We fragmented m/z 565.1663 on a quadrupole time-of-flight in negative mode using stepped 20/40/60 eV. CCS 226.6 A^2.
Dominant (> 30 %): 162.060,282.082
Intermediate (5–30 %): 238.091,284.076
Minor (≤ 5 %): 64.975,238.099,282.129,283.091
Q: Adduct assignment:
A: [2M-H]-
Q: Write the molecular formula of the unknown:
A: C13H17NO4S
Q: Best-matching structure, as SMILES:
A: O=C(O)c1cccc(S(=O)(=O)N2CCCCCC2)c1
